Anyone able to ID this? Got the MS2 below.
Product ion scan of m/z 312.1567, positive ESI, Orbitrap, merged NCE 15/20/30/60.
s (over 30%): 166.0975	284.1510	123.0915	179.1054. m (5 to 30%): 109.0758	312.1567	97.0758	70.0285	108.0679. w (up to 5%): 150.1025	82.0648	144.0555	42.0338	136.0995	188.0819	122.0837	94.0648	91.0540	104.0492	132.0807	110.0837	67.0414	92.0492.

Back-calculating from [M+H]+, 312.1567 - 1.0073 yields a neutral mass of 311.1494 Da.
Entry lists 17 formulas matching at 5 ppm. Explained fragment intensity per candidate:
C15H17N7O -0.1 ppm, 100%
C7H18F5N7O +0.4 ppm, 40%
C15H25N3S2 +1.4 ppm, 34%
C12H18FN7O2 -3.8 ppm, 100%
C14H21N3O5 +4.2 ppm, 81%
Equal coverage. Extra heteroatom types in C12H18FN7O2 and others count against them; C15H17N7O stands (-0.1 ppm, RDBE 11).
Fragment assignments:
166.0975 C8H12N3O+, loss of C7H6N4
150.1025 C8H12N3+, loss of C7H6N4O
123.0915 C7H11N2+, loss of C8H7N5O
109.0758 C6H9N2+, loss of C9H9N5O
108.0679 C6H8N2+, loss of C9H10N5O
97.0758 C5H9N2+, loss of C10H9N5O
70.0285 C3H4NO+, loss of C12H14N6
Fragmentation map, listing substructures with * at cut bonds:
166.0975 *C(=O)NCCn1nc(C)cc1C
123.0915 *CCn1nc(C)cc1C
109.0758 *Cn1nc(C)cc1C
108.0679 *Cn1nc(C)cc1C
Output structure n1c(C)cc(C)n1CCNC(=O)c1nnn(-c2ccccc2)n1, formula C15H17N7O.
